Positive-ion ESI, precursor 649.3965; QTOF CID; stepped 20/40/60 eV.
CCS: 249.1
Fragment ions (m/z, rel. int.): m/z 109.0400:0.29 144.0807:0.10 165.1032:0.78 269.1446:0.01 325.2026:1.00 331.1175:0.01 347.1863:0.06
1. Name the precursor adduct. [2M+H]+
2. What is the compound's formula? C19H24N4O
3. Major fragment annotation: 325.2026 C19H25N4O+, 165.1032 C9H13N2O+, 109.0400 C5H5N2O+
4. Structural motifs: amide; benzene ring; indole; pyrazole
5. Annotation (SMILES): CCC(C)n1ncc(C(=O)NCCc2c[nH]c3ccccc23)c1C
